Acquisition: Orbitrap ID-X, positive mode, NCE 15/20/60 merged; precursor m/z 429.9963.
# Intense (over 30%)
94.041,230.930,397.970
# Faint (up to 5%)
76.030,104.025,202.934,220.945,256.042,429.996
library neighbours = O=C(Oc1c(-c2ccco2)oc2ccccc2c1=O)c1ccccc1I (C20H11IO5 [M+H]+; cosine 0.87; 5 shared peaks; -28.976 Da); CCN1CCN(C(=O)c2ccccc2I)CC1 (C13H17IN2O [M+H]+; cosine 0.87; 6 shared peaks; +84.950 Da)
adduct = [M+H]+
formula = C16H16INO3S
rdbe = 9
smiles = COC(=O)c1cc(C(C)C)sc1NC(=O)c1ccccc1I
name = methyl 2-[(2-iodobenzoyl)amino]-5-isopropyl-3-thiophenecarboxylate
